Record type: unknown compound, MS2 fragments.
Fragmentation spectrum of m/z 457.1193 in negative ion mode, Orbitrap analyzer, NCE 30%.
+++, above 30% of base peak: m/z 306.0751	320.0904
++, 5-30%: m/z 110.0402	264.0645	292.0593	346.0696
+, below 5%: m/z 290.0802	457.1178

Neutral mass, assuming [M-H]-: 457.1193 + 1.0073 = 458.1266 Da.
Of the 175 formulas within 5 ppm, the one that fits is C26H19FN2O5 (-2.7 ppm, RDBE 18).
Fragment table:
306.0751 C18H12NO4-, loss of C8H6FNO
292.0593 C17H10NO4-, loss of C9H8FNO
290.0802 C18H12NO3-, loss of C8H6FNO2
264.0645 C16H10NO3-, loss of C10H8FNO2
110.0402 C6H5FN-, loss of C20H13NO5
Taken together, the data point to O=C(Cn1cc(C(=O)c2ccccc2)c(=O)c2cc3c(cc21)OCCO3)Nc1ccc(F)cc1 (C26H19FN2O5).
